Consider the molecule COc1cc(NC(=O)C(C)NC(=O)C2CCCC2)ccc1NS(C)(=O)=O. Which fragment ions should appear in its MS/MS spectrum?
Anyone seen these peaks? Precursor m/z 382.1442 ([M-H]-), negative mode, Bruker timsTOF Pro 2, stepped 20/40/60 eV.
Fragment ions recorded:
strong (>30%): 78.986 [CH3O2S-] 382.145 [C17H24N3O5S-]
medium (5-30%): 63.963 [O2S-] 121.042 [C6H5N2O-] 149.037 289.144
weak (<5%): 122.049 [C6H6N2O-] 367.121 [C16H21N3O5S-]
